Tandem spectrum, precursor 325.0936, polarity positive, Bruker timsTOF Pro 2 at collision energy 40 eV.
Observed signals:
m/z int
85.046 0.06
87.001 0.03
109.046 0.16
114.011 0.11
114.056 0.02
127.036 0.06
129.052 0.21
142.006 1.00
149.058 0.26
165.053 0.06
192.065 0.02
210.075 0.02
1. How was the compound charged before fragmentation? [M+H]+
2. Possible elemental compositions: C14H20ClF2O2P (+1.8 ppm), C13H16ClF3N2O2 (+3.3 ppm), C19H11F3N2 (-3.4 ppm); 73 CHNOPSFCl formulas within 10 ppm
3. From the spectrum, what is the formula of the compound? C13H16ClF3N2O2
4. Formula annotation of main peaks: 165.053 C7H8F3O+, 149.058 C7H8F3+, 129.052 C4H8F3O+, 127.036 C4H6F3O+, 109.046 C4H7F2O+
5. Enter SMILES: C1CCC(C(O)C(F)(F)F)N(C(=O)c2cc(Cl)cn2C)C1
6. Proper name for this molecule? 1-[1-(4-chloro-1-methyl-1H-pyrrole-2-carbonyl)piperidin-2-yl]-2,2,2-trifluoroethan-1-ol
